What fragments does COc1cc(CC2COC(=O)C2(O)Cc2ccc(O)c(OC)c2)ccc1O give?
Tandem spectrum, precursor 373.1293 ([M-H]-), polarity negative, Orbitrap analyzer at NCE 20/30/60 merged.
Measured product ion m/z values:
99.0086 59
109.0294 18
122.0372 16
123.0451 17
135.0451 14
136.0529 8
163.0401 23
164.0480 30
179.0712 76
223.0606 13
327.1226 10
373.1271 100
